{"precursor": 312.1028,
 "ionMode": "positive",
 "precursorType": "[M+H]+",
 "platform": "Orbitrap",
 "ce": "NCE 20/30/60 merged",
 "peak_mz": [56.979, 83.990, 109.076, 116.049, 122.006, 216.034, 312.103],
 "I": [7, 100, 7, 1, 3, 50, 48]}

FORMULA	C14H13N7S
FRAGMENTS	216.034 C9H6N5S+; 109.076 C6H9N2+
GROUPS	pyridine; pyrazole
SMILES	Cc1cc(C)n(Cc2nnc3sc(-c4ccncc4)nn23)n1
